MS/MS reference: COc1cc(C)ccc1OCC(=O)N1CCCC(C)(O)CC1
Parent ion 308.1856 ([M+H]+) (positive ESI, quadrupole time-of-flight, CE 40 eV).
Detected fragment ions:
# intense [over 30%]
96.081	136.052	151.076
# moderate [5 to 30%]
79.055	85.065	91.054	94.077	95.086	110.097	111.104	112.112	121.065	123.044	123.081	124.112	125.084	128.107	138.068	138.092
CCS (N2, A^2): 173.4
